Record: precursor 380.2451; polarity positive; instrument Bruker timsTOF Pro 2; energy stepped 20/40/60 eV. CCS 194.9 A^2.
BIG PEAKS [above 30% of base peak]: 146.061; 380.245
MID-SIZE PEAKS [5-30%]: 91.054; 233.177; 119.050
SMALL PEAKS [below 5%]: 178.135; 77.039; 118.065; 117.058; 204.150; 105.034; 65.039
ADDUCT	[M+H]+
NEUTRAL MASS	379.2372
CANDIDATE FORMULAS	C22H29N5O (+1.6 ppm), C17H29F4N5 (+5.0 ppm), C17H35FN3O3P (-5.8 ppm), C19H33N5OS (-7.3 ppm); 24 CHNOPSFCl formulas within 10 ppm
FORMULA	C22H29N5O
PRECURSOR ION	C22H30N5O+
SMILES	COc1ccc(CN2CCCC(c3n[nH]c(C4CCCCC4)n3)C2)cc1C#N
